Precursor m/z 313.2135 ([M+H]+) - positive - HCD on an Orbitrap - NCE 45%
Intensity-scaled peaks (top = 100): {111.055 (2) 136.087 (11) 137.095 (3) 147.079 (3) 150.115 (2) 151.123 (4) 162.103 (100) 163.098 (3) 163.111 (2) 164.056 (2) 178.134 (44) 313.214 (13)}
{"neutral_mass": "312.2062", "precursor_ion": "C17H25N6+", "fragments": "178.134 C10H16N3+, 163.098 C8H11N4+, 162.103 C9H12N3+, 136.087 C7H10N3+", "formula": "C17H24N6", "rdbe": "9", "groups": "aniline nitrogen; piperazine; pyrimidine", "smiles": "Cc1cnc(N2CCN(c3cc(C)nc(C(C)C)n3)CC2)nc1"}
